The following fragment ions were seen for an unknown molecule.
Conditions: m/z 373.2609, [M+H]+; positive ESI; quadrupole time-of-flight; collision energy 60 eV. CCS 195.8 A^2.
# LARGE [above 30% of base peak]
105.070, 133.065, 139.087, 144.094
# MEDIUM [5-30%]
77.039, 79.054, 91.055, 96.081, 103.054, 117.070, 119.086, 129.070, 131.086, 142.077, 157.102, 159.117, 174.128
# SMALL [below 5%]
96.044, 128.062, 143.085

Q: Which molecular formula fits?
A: C21H32N4O2
Q: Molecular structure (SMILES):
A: CNC(=O)CN1CCC(NC(=O)N2CCCC2c2cccc(C)c2C)CC1
